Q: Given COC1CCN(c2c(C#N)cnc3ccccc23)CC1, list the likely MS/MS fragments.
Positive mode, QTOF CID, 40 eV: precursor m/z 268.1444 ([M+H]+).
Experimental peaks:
155.0605 6 C10H7N2+
181.0640 23
182.0718 100 C11H8N3+
268.1451 8 C16H18N3O+
